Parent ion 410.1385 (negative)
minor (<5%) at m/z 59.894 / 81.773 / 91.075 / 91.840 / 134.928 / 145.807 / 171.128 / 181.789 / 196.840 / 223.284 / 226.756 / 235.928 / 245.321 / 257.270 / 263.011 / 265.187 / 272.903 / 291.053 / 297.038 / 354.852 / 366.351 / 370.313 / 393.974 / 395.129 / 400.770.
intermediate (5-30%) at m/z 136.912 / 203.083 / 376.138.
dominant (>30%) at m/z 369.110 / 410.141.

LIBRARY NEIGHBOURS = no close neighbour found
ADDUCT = [M-H]-
FORMULA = C21H22ClN5O2
FRAGMENTS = 203.083 C11H11N2O2-
GROUPS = amide; urea; benzene ring; imidazole; aryl chloride
SMILES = Cc1ccc(CNC(=O)NCC(=O)NCc2c(Cl)cccc2-n2ccnc2)cc1
INSTRUMENT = Bruker timsTOF Pro 2
COLLISION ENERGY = 20 eV
CCS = 204.5
